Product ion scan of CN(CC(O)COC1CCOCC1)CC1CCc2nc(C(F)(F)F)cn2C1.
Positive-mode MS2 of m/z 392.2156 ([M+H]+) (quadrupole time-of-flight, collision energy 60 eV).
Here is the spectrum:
> 83.050/19 (C5H7O+)
> 84.081/17 (C5H10N+)
> 102.092/100 (C5H12NO+)
> 118.087/64 (C5H12NO2+)
> 149.033/20 (C5H4F3N2+)
> 150.042/6
> 171.075/6
> 175.047/5 (C7H6F3N2+)
> 181.058/17
> 183.074/20
> 185.089/6
> 191.081/13
> 201.066/12
> 203.079/13 (C9H10F3N2+)
> 205.095/21 (C9H12F3N2+)
> 308.158/5 (C13H21F3N3O2+)
CCS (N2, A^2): 183.4
